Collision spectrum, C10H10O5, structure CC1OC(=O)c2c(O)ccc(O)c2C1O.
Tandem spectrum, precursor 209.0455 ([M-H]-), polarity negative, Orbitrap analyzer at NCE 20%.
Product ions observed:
93.0344,18 = C6H5O-
108.0215,8 = C6H4O2-
121.0293,46 = C7H5O2-
123.0450,25 = C7H7O2-
139.0399,6 = C7H7O3-
147.0450,6 = C9H7O2-
152.0114,5 = C7H4O4-
165.0191,100 = C8H5O4-
165.0552,66 = C9H9O3-
180.0062,2 = C8H4O5-
209.0450,37 = C10H9O5-
